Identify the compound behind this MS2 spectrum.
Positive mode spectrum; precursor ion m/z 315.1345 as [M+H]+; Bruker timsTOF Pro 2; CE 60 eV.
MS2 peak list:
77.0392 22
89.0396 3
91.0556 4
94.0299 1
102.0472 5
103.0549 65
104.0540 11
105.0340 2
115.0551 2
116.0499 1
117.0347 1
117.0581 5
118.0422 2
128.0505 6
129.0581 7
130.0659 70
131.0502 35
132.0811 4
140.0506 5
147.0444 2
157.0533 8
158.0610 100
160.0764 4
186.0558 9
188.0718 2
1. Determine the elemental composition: C17H18N2O4
2. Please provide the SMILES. Cc1nc(-c2ccco2)ccc1C(=O)N1CCCC(C(=O)O)C1
